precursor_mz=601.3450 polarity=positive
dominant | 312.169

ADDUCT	[2M+Na]+
NEUTRAL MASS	289.1790
FORMULA	C16H23N3O2
PRECURSOR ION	C32H46N6NaO4+
FRAGMENTS	312.169 C16H23N3NaO2+
INSTRUMENT	Bruker timsTOF Pro 2
COLLISION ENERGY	60 eV
CCS	251.3
